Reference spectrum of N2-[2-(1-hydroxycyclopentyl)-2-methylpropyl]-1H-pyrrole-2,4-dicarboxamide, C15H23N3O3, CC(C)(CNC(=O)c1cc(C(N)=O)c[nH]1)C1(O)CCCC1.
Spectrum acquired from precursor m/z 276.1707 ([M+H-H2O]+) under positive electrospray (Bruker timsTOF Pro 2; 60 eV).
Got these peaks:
{"msms": [[137.035, 100, "C6H5N2O2+"], [129.071, 6], [120.009, 27, "C6H2NO2+"], [119.026, 4, "C6H3N2O+"], [109.040, 24, "C5H5N2O+"], [95.023, 2], [94.030, 85, "C5H4NO+"], [93.023, 6, "C5H3NO+"], [92.998, 5], [91.030, 8, "C5H3N2+"], [81.070, 3, "C6H9+"], [81.046, 3, "C4H5N2+"], [68.014, 3]]}
